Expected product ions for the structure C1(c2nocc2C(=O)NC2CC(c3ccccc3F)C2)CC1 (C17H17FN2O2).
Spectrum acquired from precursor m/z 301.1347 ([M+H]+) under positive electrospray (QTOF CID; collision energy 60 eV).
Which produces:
147.061:41[C10H8F+] 146.053:37[C10H7F+] 134.053:161[C9H7F+] 133.045:171[C9H6F+] 129.070:32[C10H9+] 128.063:111 127.055:84 109.045:999[C7H6F+] 101.039:40[C8H5+] 89.039:21 83.030:131 68.014:62
